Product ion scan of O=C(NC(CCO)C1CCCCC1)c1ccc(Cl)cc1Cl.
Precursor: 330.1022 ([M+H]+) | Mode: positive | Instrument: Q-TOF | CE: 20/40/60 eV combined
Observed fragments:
172.957	1.000 C7H3Cl2O+
189.983	0.731 C7H6Cl2NO+
81.070	0.705 C6H9+
330.103	0.352 C16H22Cl2NO2+
312.092	0.268 C16H20Cl2NO+
144.961	0.266 C6H3Cl2+
